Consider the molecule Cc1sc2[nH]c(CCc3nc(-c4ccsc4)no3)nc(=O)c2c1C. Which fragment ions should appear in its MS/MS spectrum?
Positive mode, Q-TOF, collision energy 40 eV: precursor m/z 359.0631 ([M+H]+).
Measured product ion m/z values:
30-100%: 235.055, 207.060 [C10H11N2OS+], 193.044 [C9H9N2OS+]. 5-30%: 189.049 [C10H9N2S+], 166.033, 154.033. 0-5%: 126.038.
